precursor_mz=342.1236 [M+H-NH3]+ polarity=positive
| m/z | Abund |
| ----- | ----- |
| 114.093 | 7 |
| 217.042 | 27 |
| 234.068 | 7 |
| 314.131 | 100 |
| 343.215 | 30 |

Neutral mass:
358.1441
Formulas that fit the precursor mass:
C18H19FN4O3 (-3.5 ppm), C12H27ClN4O4S (-3.6 ppm), C14H27FO7S (-9.2 ppm); 76 CHNOPSFCl formulas within 10 ppm
Give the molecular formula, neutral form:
C18H19FN4O3
Which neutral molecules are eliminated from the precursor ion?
CO (carbon monoxide) to 314.131
Substance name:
N-(1-carbamoylcyclohexyl)-1-(4-fluorophenyl)-6-oxo-1,6-dihydropyridazine-3-carboxamide
Which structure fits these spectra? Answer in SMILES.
c1(=O)ccc(C(=O)NC2(C(N)=O)CCCCC2)nn1-c1ccc(F)cc1
Instrument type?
Bruker timsTOF Pro 2
Collision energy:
20 eV
CCS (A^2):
184.2
